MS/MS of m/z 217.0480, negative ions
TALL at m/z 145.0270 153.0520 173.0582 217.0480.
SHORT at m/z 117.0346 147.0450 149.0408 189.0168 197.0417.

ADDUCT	[M-H]-
FORMULA	C10H9F3O2
FRAGMENTS	173.0582 C9H8F3-, 153.0520 C9H7F2-, 145.0270 C7H4F3-
SMILES	O=C(O)CCc1ccc(C(F)(F)F)cc1
INSTRUMENT	Orbitrap ID-X
COLLISION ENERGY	NCE 20
